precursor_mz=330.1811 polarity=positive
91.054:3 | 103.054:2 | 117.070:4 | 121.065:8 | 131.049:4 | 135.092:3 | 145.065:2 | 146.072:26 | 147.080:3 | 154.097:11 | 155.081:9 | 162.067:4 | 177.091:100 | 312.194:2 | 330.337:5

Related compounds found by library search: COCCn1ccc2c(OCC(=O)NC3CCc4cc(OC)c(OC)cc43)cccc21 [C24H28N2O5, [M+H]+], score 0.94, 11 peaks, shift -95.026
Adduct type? [M+H]+
Neutral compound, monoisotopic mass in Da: 329.1739
Molecular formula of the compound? C18H23N3O3
Best-matching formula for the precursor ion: C18H24N3O3+
SMILES: COc1cc2c(cc1OC)C(NC(=O)c1cc(C(C)C)[nH]n1)CC2
Instrument: Orbitrap ID-X
CE: NCE 20/45/60 merged
